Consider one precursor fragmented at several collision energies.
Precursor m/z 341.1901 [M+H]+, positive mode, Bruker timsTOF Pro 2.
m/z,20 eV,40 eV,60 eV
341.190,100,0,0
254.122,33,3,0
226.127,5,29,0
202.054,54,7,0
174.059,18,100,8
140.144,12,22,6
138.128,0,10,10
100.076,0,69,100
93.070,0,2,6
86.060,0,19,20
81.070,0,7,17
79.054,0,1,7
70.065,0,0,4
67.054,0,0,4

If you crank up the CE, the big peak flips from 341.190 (C17H29N2O3S+) to 100.076 (C5H10NO+).
Question: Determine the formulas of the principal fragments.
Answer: 254.122 C13H20NO2S+; 226.127 C12H20NOS+; 202.054 C8H12NO3S+; 174.059 C7H12NO2S+; 140.144 C9H18N+; 138.128 C9H16N+; 100.076 C5H10NO+; 86.060 C4H8NO+
Question: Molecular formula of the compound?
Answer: C17H28N2O3S
Question: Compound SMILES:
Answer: C1CC2CCCCC2N(C(=O)CSCC(=O)N2CCOCC2)C1
